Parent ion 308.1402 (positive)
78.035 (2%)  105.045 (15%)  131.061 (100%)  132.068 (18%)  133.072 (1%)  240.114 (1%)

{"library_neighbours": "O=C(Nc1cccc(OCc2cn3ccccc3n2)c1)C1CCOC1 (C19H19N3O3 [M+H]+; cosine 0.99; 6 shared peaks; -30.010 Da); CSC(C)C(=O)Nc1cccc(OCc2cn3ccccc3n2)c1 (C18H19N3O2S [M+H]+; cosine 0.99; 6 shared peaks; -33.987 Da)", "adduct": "[M+H]+", "formula": "C18H17N3O2", "fragments": "131.061 C8H7N2+", "groups": "amide; benzene ring; pyridine; imidazole", "name": "N-[3-({imidazo[1,2-a]pyridin-2-yl}methoxy)phenyl]cyclopropanecarboxamide", "smiles": "O=C(Nc1cccc(OCc2cn3ccccc3n2)c1)C1CC1", "instrument": "Bruker timsTOF Pro 2", "collision_energy": "40 eV", "ccs": "169.4"}
